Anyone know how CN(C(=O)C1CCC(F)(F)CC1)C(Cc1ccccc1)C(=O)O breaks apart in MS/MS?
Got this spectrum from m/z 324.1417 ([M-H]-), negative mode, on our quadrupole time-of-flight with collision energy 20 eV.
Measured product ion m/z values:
(91.0550; 10), (136.0766; 3), (147.0450; 6), (156.0831; 32), (176.0888; 11), (178.0868; 11), (188.0893; 40), (280.1521; 2), (324.1413; 100)
Ion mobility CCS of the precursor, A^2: 174.9
